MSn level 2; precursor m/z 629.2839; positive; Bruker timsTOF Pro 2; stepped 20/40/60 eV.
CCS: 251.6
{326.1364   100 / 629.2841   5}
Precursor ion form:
[2M+Na]+
Which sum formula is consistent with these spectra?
C17H21NO4
Formula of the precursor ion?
C34H42N2NaO8+
Peak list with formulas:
326.1364 C17H21NNaO4+
